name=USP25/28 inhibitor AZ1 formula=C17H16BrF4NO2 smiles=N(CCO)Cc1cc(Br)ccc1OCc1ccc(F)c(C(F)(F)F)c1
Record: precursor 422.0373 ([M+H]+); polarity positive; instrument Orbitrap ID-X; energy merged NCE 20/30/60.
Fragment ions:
**strong (over 30%)** 177.0324
**medium (5 to 30%)** 360.9849
**weak (up to 5%)** 127.0354, 282.0669, 422.0379
